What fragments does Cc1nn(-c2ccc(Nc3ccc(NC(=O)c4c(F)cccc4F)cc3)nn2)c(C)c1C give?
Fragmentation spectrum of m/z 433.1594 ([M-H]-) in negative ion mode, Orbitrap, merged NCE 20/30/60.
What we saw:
[93.0140]=20
[109.0765]=18
[113.0202]=35
[157.0401]=2
[174.1030]=5
[182.0353]=4
[209.0462]=6
[303.0685]=2
[319.1307]=100
[413.1534]=3
[433.1589]=9
